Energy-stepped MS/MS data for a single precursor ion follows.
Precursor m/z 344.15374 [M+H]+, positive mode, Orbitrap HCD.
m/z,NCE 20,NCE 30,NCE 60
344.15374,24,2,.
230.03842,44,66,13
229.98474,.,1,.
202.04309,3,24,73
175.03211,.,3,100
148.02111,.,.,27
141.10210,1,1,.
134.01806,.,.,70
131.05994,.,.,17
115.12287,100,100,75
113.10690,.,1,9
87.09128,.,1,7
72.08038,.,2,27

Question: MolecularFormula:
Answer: C17H21N5OS
Question: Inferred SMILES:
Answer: CCN1CCN(C(c2ccccc2)c2sc3ncnn3c2O)CC1
